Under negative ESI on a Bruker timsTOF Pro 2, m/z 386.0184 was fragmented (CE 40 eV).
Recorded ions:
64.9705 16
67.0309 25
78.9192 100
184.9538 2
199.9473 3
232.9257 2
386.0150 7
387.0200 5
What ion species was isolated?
[M-H]-
Major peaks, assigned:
78.9192 Br-, 67.0309 C3H3N2-, 64.9705 HO2S-
The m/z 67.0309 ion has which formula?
C3H3N2-
What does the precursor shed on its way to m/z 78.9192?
C14H17N3O3S
Best-fit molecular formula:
C14H18BrN3O3S
What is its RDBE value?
7
SMILES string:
COc1cc(C)c(Br)cc1S(=O)(=O)NCCCn1ccnc1
Known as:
5-bromo-N-[3-(1H-imidazol-1-yl)propyl]-2-methoxy-4-methylbenzene-1-sulfonamide
